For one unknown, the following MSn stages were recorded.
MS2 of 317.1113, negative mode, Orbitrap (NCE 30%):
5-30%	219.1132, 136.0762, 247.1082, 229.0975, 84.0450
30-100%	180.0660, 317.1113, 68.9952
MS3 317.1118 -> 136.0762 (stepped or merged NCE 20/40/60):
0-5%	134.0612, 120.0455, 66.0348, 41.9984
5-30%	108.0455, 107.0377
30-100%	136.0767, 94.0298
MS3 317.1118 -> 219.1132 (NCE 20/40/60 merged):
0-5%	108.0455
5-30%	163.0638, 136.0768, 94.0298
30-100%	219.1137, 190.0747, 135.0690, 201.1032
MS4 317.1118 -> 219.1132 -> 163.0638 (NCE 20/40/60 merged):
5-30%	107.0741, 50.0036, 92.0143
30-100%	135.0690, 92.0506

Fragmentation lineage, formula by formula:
C14H16F3N2O3- -(C6H6F3NO2)-> C8H10NO-
C14H16F3N2O3- -(C2HF3O)-> C12H15N2O2- -(C3H6N)-> C9H9NO2-
Precursor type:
[M-H]-
Based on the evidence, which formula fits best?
C14H17F3N2O3
Report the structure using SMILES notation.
c1(C(=O)N2CCOC(C(F)(F)F)C2)ccc(C(C)C)[nH]c1=O
